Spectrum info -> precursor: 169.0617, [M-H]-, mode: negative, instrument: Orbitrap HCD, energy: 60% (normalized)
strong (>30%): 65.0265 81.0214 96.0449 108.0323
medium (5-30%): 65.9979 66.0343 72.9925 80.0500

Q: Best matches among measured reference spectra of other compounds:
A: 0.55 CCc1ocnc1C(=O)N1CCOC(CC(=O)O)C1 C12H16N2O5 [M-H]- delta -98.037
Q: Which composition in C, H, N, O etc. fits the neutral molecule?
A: C7H10N2O3
Q: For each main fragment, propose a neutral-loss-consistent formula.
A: 108.0323 C5H4N2O-, 96.0449 C5H6NO-, 65.0265 C4H3N-
Q: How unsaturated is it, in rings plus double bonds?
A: 4
Q: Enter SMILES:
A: O=C(O)C(O)Cc1cnn(C)c1
Q: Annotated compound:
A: 2-hydroxy-3-(1-methyl-1H-pyrazol-4-yl)propanoic acid
